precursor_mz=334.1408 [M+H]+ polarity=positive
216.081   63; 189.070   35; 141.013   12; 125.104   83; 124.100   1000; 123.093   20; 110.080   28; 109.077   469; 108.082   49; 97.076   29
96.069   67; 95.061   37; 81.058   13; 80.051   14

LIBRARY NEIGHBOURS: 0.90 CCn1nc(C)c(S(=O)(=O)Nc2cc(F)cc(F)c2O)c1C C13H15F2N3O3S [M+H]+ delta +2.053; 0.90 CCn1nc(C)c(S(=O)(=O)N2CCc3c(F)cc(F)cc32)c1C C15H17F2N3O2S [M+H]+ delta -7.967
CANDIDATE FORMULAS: C10H25Cl2N5O3 (+0.2 ppm), C14H21F2N3O2S (+3.8 ppm), C14H16FN7O2 (-4.3 ppm), C12H25ClFNO6 (-5.8 ppm), C11H17F2N7O3 (-7.7 ppm); 52 CHNOPSFCl formulas within 10 ppm
FORMULA: C14H21F2N3O2S
PRECURSOR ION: C14H22F2N3O2S+
FRAGMENTS: 189.070 C7H13N2O2S+, 124.100 C7H12N2+, 96.069 C5H8N2+
GROUPS: sulfonamide, piperidine, pyrazole
SMILES: CCn1nc(C)c(S(=O)(=O)N2CCC3(C)C(C2)C3(F)F)c1C
INSTRUMENT: Bruker timsTOF Pro 2
COLLISION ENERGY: 60 eV
CCS: 170.8
